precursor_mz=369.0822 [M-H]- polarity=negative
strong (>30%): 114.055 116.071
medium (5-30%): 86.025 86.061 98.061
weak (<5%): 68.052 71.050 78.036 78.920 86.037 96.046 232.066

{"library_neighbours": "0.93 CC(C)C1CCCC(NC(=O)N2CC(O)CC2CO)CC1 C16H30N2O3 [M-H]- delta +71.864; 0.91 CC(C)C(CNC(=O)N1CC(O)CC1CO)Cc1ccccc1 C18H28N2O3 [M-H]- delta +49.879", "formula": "C16H23BrN2O3", "fragments": "116.071 C5H10NO2-, 114.055 C5H8NO2-, 98.061 C5H8NO-", "smiles": "CC(CCc1ccc(Br)cc1)NC(=O)N1CC(O)CC1CO", "instrument": "Bruker timsTOF Pro 2", "collision_energy": "40 eV", "ccs": "184.1"}
